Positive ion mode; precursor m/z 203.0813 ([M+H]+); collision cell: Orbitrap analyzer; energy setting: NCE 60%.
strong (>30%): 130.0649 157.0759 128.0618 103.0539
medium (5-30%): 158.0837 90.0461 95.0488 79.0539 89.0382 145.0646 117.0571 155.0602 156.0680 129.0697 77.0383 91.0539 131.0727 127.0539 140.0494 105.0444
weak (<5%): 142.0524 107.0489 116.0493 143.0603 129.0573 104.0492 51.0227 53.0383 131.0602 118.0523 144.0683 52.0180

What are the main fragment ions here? 158.0837 C10H10N2+, 157.0759 C10H9N2+, 103.0539 C8H7+
Predicted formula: C11H10N2O2
Can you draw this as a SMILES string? O=C(O)Cc1ccc(-n2cccn2)cc1
